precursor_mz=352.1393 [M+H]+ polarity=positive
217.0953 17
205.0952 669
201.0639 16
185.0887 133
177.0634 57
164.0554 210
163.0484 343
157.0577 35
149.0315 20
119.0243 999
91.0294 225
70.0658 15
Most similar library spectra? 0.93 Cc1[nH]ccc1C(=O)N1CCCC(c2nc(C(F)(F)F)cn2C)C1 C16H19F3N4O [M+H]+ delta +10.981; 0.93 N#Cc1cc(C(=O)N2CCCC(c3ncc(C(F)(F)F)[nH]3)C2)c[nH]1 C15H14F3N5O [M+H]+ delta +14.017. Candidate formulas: C13H17F4N5O2 (+0.5 ppm), C10H24ClF2N5O2S (+3.7 ppm), C16H16F3N5O (+3.8 ppm), C18H22FNO3S (+4.5 ppm); 64 CHNOPSFCl formulas within 10 ppm. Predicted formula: C16H16F3N5O. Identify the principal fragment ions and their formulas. 205.0952 C9H12F3N2+; 185.0887 C9H11F2N2+; 163.0484 C6H6F3N2+; 119.0243 C6H3N2O+; 91.0294 C5H3N2+. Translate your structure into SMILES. C1(c2nc(C(F)(F)F)cn2C)CCCN(C(=O)c2c[nH]c(C#N)c2)C1. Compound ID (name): 4-{3-[1-methyl-4-(trifluoromethyl)-1H-imidazol-2-yl]piperidine-1-carbonyl}-1H-pyrrole-2-carbonitrile. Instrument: Bruker timsTOF Pro 2. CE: 60 eV.
